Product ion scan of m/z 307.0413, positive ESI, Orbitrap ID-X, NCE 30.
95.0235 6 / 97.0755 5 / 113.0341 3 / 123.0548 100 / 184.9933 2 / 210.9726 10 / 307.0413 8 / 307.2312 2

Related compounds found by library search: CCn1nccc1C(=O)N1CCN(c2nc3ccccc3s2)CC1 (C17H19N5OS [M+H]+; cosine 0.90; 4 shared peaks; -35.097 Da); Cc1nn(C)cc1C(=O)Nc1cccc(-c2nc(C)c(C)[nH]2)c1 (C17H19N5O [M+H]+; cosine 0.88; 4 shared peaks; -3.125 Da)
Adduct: [M+H]+
Elemental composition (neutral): C13H11ClN4OS
Resolved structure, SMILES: CCn1nccc1C(=O)Nc1nc2c(Cl)cccc2s1
